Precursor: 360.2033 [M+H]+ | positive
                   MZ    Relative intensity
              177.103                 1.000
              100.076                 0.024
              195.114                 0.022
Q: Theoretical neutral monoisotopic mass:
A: 359.1957
Q: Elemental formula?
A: C18H25N5O3
Q: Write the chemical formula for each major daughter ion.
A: 177.103 C10H13N2O+
Q: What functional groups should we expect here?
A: amide, methoxy, pyrrolidine, pyrazole
Q: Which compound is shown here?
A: 2-[(2R,4R)-1-(3-cyclohexyl-1H-pyrazole-5-carbonyl)-4-methoxypyrrolidin-2-yl]-5-methyl-1,3,4-oxadiazole
Q: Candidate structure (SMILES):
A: COC1CC(c2nnc(C)o2)N(C(=O)c2cc(C3CCCCC3)n[nH]2)C1
Q: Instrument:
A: Bruker timsTOF Pro 2
Q: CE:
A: 40 eV
Q: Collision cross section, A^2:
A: 191.6
